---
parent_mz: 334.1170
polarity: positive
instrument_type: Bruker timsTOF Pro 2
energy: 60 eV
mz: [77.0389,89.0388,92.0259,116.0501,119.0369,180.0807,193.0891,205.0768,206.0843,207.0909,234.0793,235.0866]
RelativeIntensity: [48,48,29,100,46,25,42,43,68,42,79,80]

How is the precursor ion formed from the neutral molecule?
[M+H]+
Which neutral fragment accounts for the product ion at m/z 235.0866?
C2H4F3N
Formula:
C17H14F3N3O
Rings/DBs:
11
Structural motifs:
amide; aniline nitrogen; nitrile; benzene ring; trifluoromethyl
Assigned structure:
N#Cc1ccccc1CNc1ccccc1C(=O)NCC(F)(F)F
